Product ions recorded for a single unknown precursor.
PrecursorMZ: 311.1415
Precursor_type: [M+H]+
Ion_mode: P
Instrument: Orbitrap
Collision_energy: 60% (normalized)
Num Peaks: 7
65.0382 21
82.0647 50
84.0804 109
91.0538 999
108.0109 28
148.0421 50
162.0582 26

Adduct [M+H]+ -> M = 311.1415 - 1.0073 = 310.1342 Da
Exam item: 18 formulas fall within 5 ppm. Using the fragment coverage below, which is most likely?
C16H15FN6 0.0 ppm, 100%
C9H23N6O2PS +0.5 ppm, 100%
C15H22N2O3S -2.9 ppm, 100%
C13H16F2N6O -3.7 ppm, 100%
C15H19FN2O4 +4.3 ppm, 100%
Tied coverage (C15H22N2O3S / C16H15FN6). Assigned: C15H22N2O3S | -2.9 ppm | RDBE 6
MS2 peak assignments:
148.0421 C5H10NO2S+, loss of C10H13NO
91.0538 C7H7+, loss of C8H16N2O3S; benzyl/tropylium
84.0804 C5H10N+, loss of C10H13NO3S; tetrahydropyridinium (piperidine type)
82.0647 C5H8N+, loss of C10H15NO3S
Cleavage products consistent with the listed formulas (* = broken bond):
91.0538 *Cc1ccccc1
84.0804 *C1CCN(*)CC1
82.0647 *C1CCN(*)CC1
Best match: CN(Cc1ccccc1)C(=O)C1CCN(S(C)(=O)=O)CC1 [C15H22N2O3S]
